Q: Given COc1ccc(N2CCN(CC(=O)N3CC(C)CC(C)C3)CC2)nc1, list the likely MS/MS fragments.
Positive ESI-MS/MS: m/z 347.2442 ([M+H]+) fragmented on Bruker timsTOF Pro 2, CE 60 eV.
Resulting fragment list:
STRONG: [151.0877 [C8H11N2O+],136.0644 [C7H8N2O+],162.0798 [C9H10N2O+],177.1033 [C10H13N2O+],108.0454 [C6H6NO+]]
MEDIUM: [134.0849 [C8H10N2+],108.0694 [C6H8N2+],149.0720 [C8H9N2O+]]
